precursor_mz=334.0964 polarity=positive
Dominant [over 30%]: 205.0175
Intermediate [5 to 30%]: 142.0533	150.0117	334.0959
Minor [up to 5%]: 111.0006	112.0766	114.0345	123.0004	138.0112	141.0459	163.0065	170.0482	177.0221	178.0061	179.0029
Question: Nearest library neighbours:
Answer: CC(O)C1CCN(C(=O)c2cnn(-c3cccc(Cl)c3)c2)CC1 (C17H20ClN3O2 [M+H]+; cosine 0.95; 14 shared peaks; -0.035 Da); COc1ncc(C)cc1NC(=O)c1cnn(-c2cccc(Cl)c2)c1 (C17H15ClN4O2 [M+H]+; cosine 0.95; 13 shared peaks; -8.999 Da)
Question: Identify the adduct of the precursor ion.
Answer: [M+H]+
Question: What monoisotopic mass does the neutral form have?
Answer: 333.0880
Question: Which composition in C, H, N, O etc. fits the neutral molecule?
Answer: C16H16ClN3O3
Question: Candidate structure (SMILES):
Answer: O=C(O)C1CCN(C(=O)c2cnn(-c3ccccc3Cl)c2)CC1
Question: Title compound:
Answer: 1-[1-(2-chlorophenyl)-1H-pyrazole-4-carbonyl]piperidine-4-carboxylic acid
Question: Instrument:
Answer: Bruker timsTOF Pro 2
Question: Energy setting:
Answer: 20/40/60 eV combined
Question: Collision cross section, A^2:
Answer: 179.2
